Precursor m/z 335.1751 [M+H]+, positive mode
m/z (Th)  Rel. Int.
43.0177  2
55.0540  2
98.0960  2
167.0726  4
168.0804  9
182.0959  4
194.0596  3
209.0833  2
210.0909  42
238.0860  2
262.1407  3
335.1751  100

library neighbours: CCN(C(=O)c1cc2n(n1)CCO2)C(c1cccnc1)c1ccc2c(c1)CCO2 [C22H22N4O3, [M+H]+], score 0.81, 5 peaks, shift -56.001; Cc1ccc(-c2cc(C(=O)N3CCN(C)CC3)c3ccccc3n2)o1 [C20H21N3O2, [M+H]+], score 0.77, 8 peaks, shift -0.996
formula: C21H22N2O2
fragments: 210.0909 C14H12NO+, 194.0596 C13H8NO+, 182.0959 C13H12N+, 168.0804 C12H10N+, 167.0726 C12H9N+
name: azepan-1-yl[2-(5-methylfuran-2-yl)quinolin-4-yl]methanone
smiles: C(=O)(c1cc(-c2ccc(C)o2)nc2ccccc12)N1CCCCCC1
instrument: Orbitrap ID-X
collision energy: merged NCE 20/60
